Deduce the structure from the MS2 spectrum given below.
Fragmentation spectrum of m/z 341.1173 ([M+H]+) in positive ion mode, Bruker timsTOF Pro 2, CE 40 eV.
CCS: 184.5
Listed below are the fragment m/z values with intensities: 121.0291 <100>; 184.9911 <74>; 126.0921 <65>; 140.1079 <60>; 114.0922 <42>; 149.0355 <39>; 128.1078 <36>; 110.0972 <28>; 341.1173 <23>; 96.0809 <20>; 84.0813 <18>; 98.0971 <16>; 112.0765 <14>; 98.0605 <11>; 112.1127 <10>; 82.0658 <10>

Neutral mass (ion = [M+H]+): 341.1173 - 1.0073 = 340.1100 Da.
Formula: C15H20N2O5S, +2.1 ppm, RDBE 7 (one of 83 candidates at 10 ppm).
Breaking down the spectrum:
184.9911 C7H5O4S+, loss of C8H16N2O
140.1079 C8H14NO+, loss of C7H7NO4S
128.1078 C7H14NO+, loss of C8H7NO4S
126.0921 C7H12NO+, loss of C8H9NO4S
121.0291 C7H5O2+, loss of C8H16N2O3S
114.0922 C6H12NO+, loss of C9H9NO4S
110.0972 C7H12N+, loss of C8H9NO5S
Structural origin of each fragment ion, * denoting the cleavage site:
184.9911 *S(=O)(=O)c1ccc(C(=O)O)cc1
140.1079 *CC1CN(C2CC2)CCO1
128.1078 *C1CN(C2CC2)CCO1
126.0921 *C1CN(C2CC2)CCO1
Assigned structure O=C(O)c1ccc(S(=O)(=O)NCC2CN(C3CC3)CCO2)cc1; molecular formula C15H20N2O5S.
